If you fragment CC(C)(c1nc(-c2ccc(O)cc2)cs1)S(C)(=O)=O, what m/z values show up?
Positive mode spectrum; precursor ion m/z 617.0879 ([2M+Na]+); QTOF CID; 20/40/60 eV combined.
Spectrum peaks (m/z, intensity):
102.9838 (2, C3H3O2S+), 240.0460 (20, C12H11NNaOS+), 320.0392 (100, C13H15NNaO3S2+)
Collision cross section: 220.6
